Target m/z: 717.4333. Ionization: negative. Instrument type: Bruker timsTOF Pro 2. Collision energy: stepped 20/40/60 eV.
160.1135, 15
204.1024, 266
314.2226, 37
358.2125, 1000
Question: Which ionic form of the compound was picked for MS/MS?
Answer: [2M-H]-
Question: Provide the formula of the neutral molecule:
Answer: C20H29N3O3
Question: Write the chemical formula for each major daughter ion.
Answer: 358.2125 C20H28N3O3-; 314.2226 C19H28N3O-; 204.1024 C12H14NO2-
Question: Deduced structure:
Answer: C1(c2ccccc2C(=O)O)CCN(C(=O)NCCC2CCCN2C)CC1
